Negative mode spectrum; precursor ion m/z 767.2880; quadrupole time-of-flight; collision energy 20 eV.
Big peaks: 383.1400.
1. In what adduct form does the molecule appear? [2M-H]-
2. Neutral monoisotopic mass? 384.1474
3. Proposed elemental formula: C24H20N2O3
4. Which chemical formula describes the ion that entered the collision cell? C48H39N4O6-
